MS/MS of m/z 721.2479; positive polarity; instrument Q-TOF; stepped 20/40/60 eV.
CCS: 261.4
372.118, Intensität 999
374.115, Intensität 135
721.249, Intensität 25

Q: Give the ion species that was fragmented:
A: [2M+Na]+
Q: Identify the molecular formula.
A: C17H23N3OS2
Q: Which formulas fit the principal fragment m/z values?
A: 372.118 C17H23N3NaOS2+
